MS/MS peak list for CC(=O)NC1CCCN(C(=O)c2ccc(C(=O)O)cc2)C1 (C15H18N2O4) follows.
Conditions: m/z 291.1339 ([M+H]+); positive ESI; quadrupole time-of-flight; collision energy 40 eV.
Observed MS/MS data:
**High (over 30%)** 149.0240
**Mid (5 to 30%)** 84.0811, 121.0291, 232.0975
Ion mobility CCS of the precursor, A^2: 168.1
